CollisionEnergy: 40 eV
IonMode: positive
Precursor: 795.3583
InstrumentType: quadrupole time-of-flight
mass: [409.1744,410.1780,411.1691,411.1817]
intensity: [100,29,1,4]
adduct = [2M+Na]+
formula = C21H26N2O5
